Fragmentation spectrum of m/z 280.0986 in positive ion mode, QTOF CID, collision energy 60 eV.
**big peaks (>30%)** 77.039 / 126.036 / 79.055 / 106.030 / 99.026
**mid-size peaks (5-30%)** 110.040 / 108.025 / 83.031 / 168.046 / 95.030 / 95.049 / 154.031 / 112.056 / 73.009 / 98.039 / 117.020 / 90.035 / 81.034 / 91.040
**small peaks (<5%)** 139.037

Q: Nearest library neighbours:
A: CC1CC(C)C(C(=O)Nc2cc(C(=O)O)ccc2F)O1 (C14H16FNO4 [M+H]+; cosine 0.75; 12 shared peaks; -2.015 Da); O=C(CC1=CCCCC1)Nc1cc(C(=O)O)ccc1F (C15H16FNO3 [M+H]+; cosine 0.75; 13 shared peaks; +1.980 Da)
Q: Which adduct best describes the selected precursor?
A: [M+H]+
Q: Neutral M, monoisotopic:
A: 279.0907
Q: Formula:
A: C14H14FNO4
Q: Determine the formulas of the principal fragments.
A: 126.036 C6H5FNO+, 110.040 C6H5FN+, 108.025 C6H3FN+
Q: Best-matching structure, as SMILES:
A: C12CCC(CC1C(=O)Nc1ccc(C(=O)O)cc1F)O2
Q: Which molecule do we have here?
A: 3-fluoro-4-{7-oxabicyclo[2.2.1]heptane-2-amido}benzoic acid
